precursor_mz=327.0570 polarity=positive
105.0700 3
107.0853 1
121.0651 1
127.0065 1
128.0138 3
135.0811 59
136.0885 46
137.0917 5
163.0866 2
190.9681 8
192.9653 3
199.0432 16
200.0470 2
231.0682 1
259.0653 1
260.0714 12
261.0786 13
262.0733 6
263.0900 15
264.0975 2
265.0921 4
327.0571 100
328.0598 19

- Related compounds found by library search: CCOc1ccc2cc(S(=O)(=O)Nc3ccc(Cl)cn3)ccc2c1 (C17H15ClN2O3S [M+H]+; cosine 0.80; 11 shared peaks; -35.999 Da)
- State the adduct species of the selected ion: [M+H]+
- Monoisotopic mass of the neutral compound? 326.0492
- Which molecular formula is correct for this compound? C14H15ClN2O3S
- The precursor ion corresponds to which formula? C14H16ClN2O3S+
- Fragment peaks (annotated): 199.0432 C9H11O3S+; 190.9681 C5H4ClN2O2S+; 135.0811 C9H11O+
- Degrees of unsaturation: 8
- Give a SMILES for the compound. COc1cc(S(=O)(=O)Nc2ccc(Cl)cn2)c(C)cc1C
- Any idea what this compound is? N-(5-chloropyridin-2-yl)-5-methoxy-2,4-dimethylbenzene-1-sulfonamide
- MS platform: Bruker timsTOF Pro 2
- Energy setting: 20 eV
- CCS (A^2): 173.9
